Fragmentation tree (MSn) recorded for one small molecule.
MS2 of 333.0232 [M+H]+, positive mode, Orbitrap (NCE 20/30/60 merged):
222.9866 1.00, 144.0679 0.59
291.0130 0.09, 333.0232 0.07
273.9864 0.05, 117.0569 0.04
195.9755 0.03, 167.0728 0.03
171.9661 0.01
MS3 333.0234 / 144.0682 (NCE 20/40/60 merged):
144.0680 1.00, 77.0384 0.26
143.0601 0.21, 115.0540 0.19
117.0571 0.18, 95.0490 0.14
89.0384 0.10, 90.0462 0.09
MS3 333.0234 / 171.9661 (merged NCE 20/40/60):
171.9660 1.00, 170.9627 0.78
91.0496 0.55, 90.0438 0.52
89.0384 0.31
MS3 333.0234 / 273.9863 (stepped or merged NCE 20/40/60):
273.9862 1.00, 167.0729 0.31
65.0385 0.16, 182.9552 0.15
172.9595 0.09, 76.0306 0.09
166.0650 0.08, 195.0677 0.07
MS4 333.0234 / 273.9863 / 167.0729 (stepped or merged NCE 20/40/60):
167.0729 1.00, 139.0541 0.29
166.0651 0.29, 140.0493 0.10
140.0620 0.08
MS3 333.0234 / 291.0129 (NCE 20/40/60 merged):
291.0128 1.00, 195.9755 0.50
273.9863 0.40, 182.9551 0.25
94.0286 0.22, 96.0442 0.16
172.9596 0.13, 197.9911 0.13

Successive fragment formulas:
C15H14BrN2O2+, minus C6H6BrO2 gives C9H8N2+
C15H14BrN2O2+, minus C2H5NO gives C13H9BrNO+, minus CBrO gives C12H9N+
C15H14BrN2O2+, minus C2H2O gives C13H12BrN2O+
What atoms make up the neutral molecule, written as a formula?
C15H13BrN2O2
Suggested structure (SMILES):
N1=C(c2ccc(Br)cc2)CC(c2ccco2)N1C(C)=O
Library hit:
1-acetyl-3-(4-bromophenyl)-5-(2-furyl)-4,5-dihydro-1H-pyrazole
